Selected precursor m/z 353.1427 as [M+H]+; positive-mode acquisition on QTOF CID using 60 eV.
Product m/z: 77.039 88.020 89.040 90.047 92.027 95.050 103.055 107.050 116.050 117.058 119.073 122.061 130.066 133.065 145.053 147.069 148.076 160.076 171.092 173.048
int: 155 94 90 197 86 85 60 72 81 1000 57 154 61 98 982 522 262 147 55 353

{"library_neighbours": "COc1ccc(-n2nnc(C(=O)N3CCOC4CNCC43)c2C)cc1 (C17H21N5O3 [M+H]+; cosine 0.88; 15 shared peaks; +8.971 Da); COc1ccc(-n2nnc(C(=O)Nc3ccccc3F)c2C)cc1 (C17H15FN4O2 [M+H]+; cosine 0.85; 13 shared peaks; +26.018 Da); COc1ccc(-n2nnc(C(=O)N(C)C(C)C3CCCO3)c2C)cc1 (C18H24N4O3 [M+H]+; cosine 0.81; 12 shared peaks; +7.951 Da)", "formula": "C16H18F2N4O3", "groups": "amide; methoxy; benzene ring; pyrrolidine", "smiles": "COc1ccc(-n2nnc(C(=O)N3CCC(OC(F)F)C3)c2C)cc1", "name": "4-[(3S)-3-(difluoromethoxy)pyrrolidine-1-carbonyl]-1-(4-methoxyphenyl)-5-methyl-1H-1,2,3-triazole"}
